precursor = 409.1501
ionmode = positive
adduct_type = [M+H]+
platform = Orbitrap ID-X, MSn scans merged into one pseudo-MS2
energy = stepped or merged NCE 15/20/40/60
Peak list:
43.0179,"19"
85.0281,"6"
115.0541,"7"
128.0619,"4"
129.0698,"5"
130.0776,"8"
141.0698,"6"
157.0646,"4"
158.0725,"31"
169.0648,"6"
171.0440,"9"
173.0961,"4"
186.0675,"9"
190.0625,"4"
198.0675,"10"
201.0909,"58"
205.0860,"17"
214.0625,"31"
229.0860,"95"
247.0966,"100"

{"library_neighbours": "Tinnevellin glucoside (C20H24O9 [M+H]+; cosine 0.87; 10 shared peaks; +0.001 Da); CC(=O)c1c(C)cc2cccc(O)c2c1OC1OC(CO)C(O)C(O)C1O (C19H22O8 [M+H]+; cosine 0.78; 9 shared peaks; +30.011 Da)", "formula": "C20H24O9", "class": "Organooxygen compounds", "np_class": "Polyketides; Naphthalenes", "groups": "ketone, phenol, alcohol, methoxy, glycoside, benzene ring", "smiles": "COc1cc(OC2OC(CO)C(O)C(O)C2O)c2c(O)c(C(C)=O)c(C)cc2c1", "name": "Torachrysone 8-O-Glucoside", "main_family": "Polygonaceae"}
